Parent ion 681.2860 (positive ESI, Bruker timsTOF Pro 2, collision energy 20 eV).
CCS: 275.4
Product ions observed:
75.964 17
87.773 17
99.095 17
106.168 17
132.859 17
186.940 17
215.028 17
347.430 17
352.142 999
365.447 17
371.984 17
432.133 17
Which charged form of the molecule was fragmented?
[2M+Na]+
Formula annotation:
C16H19N5O3
Tentative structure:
COc1ccnc(N2CCN(C(=O)c3cc(C4CC4)on3)CC2)n1
